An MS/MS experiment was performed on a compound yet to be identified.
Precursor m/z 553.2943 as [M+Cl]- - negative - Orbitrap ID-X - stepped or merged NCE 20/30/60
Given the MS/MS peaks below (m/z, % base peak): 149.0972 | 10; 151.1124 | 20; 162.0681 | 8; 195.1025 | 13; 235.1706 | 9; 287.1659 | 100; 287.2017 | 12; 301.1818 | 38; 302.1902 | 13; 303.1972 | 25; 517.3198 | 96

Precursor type [M+Cl]-; M(neutral) = 553.2943 - 34.9694 = 518.3249 Da.
Searched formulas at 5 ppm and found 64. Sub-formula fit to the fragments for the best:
C19H42F4N10S -0.3 ppm, 100%
C30H46O7 +1.1 ppm, 100%
C31H42N4O3 -1.5 ppm, 100%
Rather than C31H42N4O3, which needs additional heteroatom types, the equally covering C30H46O7 is selected (+1.1 ppm, RDBE 8).
Fragment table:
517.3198 C30H45O7-, loss of hydrogen chloride (ClH)
303.1972 C19H27O3-, loss of C11H19ClO4
302.1902 C19H26O3-, loss of C11H20ClO4
301.1818 C19H25O3-, loss of C11H21ClO4
287.2017 C19H27O2-, loss of C11H19ClO5
287.1659 C18H23O3-, loss of C12H23ClO4
195.1025 C11H15O3-, loss of C19H31ClO4
151.1124 C10H15O-, loss of C20H31ClO6
149.0972 C10H13O-, loss of C20H33ClO6
Give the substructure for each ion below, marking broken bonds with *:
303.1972 *C1(C)CC(=O)C2=C(C(O)CC3C2(C)CCC(O)C3(C)C)C1(*)C
302.1902 *C1(C)CC(=O)C2=C(C(O)CC3C2(C)CCC(O)C3(C)C)C1(*)C
301.1818 *C1(C)CC(=O)C2=C(C(O)CC3C2(C)CCC(O)C3(C)C)C1(*)C
151.1124 *CC1C(*)(C)CCC(O)C1(C)C
Taken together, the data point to Ganoderic Acid C2 (C30H46O7; C12(C)CCC(O)C(C)(C)C1CC(O)C1=C2C(=O)CC2(C)C(C(C)CC(=O)CC(C)C(=O)O)CC(O)C12C).
How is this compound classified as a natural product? Terpenoids / Triterpenoids
